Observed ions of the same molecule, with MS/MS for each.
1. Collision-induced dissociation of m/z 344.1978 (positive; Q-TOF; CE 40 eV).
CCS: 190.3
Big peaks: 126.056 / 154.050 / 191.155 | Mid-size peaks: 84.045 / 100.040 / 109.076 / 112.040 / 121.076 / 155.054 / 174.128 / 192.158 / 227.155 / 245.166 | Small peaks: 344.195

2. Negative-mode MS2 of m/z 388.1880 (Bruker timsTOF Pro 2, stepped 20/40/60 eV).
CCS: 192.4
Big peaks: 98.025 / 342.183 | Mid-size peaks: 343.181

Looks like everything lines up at 343.1905 from 344.1978 as [M+H]+; 343.1898 from 388.1880 as [M+HCOO]- neutral.
Formula: C19H25N3O3
Fragments: from the [M+H]+ precursor, 191.155 C12H19N2+; 154.050 C7H8NO3+; 126.056 C6H8NO2+; 121.076 C7H9N2+; 112.040 C5H6NO2+
Smiles: O=C(CCN1C(=O)CCC1=O)Nc1cccc(N2CCCCCC2)c1
